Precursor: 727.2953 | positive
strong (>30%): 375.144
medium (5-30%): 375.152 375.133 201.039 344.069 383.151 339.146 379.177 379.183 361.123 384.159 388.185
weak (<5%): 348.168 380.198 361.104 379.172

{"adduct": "[2M+Na]+", "formula": "C19H20N4O3", "smiles": "COc1ccc(C2(NC(=O)c3cnc4[nH]c(=O)[nH]c4c3)CCCC2)cc1", "name": "N-[1-(4-methoxyphenyl)cyclopentyl]-2-oxo-1H,2H,3H-imidazo[4,5-b]pyridine-6-carboxamide", "instrument": "Bruker timsTOF Pro 2", "collision_energy": "40 eV", "ccs": "261.3"}
